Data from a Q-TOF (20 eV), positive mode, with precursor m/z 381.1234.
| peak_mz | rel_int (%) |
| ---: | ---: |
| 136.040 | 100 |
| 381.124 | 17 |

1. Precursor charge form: [M+H]+
2. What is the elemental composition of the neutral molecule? C16H20N4O5S
3. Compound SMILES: COc1ccc(C(=O)N2CCN(S(=O)(=O)c3c(C)noc3C)CC2)cn1
